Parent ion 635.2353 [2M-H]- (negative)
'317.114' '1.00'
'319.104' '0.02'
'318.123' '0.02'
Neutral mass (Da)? 318.1216. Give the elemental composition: C16H18N2O5. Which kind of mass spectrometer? Bruker timsTOF Pro 2. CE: 20 eV. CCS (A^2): 239.8.
